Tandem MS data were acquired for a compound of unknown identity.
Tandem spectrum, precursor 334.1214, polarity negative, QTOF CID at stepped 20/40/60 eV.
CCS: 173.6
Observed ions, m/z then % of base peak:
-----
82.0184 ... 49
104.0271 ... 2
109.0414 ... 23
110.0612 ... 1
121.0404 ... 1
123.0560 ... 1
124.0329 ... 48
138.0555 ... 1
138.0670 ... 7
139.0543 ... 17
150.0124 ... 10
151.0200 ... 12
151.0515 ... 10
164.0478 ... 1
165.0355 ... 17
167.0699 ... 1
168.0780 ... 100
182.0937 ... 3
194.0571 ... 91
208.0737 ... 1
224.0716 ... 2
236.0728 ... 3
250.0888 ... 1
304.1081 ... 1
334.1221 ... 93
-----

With [M-H]- as the ion type, we get M = 334.1214 + 1.0073 = 335.1287.
59 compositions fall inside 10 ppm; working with C16H18FN3O4 (+1.6 ppm; RDBE 9).
Working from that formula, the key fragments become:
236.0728 C12H11FNO3-, loss of C4H6N2O
194.0571 C8H8N3O3-, loss of C8H9FO
182.0937 C8H12N3O2-, loss of C8H5FO2
168.0780 C7H10N3O2-, loss of C9H7FO2
165.0355 C9H6FO2-, loss of C7H11N3O2
151.0515 C7H7N2O2-, loss of C9H10FNO2
151.0200 C8H4FO2-, loss of C8H13N3O2
138.0670 C6H8N3O-, loss of C10H9FO3
Here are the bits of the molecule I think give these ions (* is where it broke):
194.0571 *C(=O)NC1COCC1Oc1cn[nH]c1
168.0780 *NC1COCC1Oc1cn[nH]c1
165.0355 *C(=O)Cc1cc(F)ccc1OC
151.0515 *C1COCC1Oc1cn[nH]c1
Identification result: 2-(5-fluoro-2-methoxyphenyl)-N-[(3S,4S)-4-(1H-pyrazol-4-yloxy)oxolan-3-yl]acetamide (C16H18FN3O4) with SMILES COc1ccc(F)cc1CC(=O)NC1COCC1Oc1cn[nH]c1.
